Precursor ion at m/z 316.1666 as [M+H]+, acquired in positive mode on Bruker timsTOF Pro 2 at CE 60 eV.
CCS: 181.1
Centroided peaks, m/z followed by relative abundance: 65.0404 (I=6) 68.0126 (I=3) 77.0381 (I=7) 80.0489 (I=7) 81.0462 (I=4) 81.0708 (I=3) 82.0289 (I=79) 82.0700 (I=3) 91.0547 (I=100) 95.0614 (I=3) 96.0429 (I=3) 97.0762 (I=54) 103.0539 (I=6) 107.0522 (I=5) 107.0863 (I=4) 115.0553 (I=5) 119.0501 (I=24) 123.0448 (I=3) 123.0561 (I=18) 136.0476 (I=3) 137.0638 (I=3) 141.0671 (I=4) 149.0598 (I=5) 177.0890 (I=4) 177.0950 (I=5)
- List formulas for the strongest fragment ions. 123.0561 C6H7N2O+, 119.0501 C8H7O+, 97.0762 C5H9N2+, 91.0547 C7H7+, 77.0381 C6H5+
- Provide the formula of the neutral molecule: C17H21N3O3
- Present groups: amide, benzene ring, pyrazole
- Proposed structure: Cc1c(C(=O)NC(C)c2ccc3c(c2)OCCCO3)cnn1C
- Known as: N-[1-(3,4-dihydro-2H-1,5-benzodioxepin-7-yl)ethyl]-1,5-dimethyl-1H-pyrazole-4-carboxamide
